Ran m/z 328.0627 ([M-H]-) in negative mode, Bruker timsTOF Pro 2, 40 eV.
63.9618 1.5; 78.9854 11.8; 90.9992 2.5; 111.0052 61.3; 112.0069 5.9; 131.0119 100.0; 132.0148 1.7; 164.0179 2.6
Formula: C15H14F3NO2S
Precursor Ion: C15H13F3NO2S-
Smiles: Cc1ccc(NCc2cc(F)c(F)c(F)c2)cc1S(C)(=O)=O
